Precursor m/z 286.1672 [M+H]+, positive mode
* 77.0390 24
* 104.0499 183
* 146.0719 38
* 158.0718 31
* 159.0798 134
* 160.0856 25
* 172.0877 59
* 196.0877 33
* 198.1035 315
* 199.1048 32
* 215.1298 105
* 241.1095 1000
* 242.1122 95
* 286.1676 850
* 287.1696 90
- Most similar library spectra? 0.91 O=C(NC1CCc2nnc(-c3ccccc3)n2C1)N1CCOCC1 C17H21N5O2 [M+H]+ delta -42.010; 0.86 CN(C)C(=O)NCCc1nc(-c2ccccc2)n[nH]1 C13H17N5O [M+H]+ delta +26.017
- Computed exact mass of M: 285.1590
- Give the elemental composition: C15H19N5O
- Key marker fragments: 77.0390 = phenyl
- What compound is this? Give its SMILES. CCNC(=O)NC1CCc2nnc(-c3ccccc3)n2C1
- MS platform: Bruker timsTOF Pro 2
- Energy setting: stepped 20/40/60 eV
